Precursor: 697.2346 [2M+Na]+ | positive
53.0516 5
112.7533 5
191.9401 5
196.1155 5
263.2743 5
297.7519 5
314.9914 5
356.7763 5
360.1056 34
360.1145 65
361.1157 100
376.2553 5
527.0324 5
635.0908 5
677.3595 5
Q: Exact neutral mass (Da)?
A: 337.1238
Q: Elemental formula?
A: C16H17F2N3O3
Q: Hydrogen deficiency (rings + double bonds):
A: 9
Q: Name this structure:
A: 1-[2-(2,4-difluorophenoxy)pyridin-4-yl]-3-[(2R)-1-hydroxypropan-2-yl]-3-methylurea
Q: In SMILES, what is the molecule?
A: C(C)(CO)N(C)C(=O)Nc1ccnc(Oc2ccc(F)cc2F)c1
Q: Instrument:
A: Bruker timsTOF Pro 2
Q: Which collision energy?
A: 40 eV
Q: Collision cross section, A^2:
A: 250.5
